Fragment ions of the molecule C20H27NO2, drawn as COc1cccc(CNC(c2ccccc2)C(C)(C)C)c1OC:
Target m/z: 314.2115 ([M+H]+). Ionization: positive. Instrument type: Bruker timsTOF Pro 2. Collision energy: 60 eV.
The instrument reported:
mass/charge: 77.039; 79.055; 91.054; 103.055; 105.070; 135.044; 136.052
RelativeIntensity: 0.109; 0.098; 1.000; 0.101; 0.488; 0.533; 0.460
Collision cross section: 174.7
